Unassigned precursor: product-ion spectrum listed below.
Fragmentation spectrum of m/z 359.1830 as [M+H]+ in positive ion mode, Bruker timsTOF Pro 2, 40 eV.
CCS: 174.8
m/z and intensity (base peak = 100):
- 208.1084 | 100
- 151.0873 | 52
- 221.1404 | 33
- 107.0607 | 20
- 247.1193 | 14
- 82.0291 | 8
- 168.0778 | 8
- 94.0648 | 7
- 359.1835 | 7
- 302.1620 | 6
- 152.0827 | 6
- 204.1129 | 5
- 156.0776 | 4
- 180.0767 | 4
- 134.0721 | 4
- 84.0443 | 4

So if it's [M+H]+, the molecule itself is 359.1830 - 1.0073 = 358.1757 Da.
Elemental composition C17H22N6O3 (+1.1 ppm, RDBE 10), picked from 65 formulas within 10 ppm.
Assign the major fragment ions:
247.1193 C12H15N4O2+, loss of C5H8N2O
221.1404 C11H17N4O+, loss of C6H6N2O2
208.1084 C10H14N3O2+, loss of C7H9N3O
151.0873 C8H11N2O+, loss of C9H12N4O2
107.0607 C6H7N2+, loss of C11H16N4O3
Fragment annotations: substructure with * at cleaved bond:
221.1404 *N1CCC(NC(=O)C2(n3cccn3)CC2)C1
208.1084 *C1CCN(c2cc(=O)n(C)c(=O)n2C)C1
151.0873 *N1CCC(NC(=O)C2(*)CC2)C1
107.0607 *C1(n2cccn2)CC1
We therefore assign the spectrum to C1CC1(C(=O)NC1CCN(c2cc(=O)n(C)c(=O)n2C)C1)n1cccn1, a compound of formula C17H22N6O3.
A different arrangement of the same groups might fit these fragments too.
